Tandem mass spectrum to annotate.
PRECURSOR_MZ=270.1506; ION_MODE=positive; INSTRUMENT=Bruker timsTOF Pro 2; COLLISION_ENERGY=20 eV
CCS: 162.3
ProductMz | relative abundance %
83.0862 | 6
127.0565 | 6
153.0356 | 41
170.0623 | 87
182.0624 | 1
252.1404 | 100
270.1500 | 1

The [M+H]+ assignment implies a neutral mass of 270.1506 - 1.0073 = 269.1433 Da.
Accurate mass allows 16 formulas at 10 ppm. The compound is C14H20FNO3 (+2.2 ppm, 5 rings plus double bonds).
Working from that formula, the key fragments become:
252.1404 C14H19FNO2+, loss of water (H2O)
170.0623 C8H9FNO2+, loss of C6H12O
153.0356 C8H6FO2+, loss of C6H15NO
127.0565 C7H8FO+, loss of C7H13NO2
83.0862 C6H11+, loss of C8H10FNO3
Final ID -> CC(C)(NC(=O)c1ccc(F)c(OC)c1)C(C)(C)O | C14H20FNO3
